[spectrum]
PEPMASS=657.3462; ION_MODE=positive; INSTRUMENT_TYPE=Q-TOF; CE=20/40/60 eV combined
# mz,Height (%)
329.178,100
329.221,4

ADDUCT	[2M+H]+
NEUTRAL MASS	328.1699
FORMULA	C18H21FN4O
RDBE	10
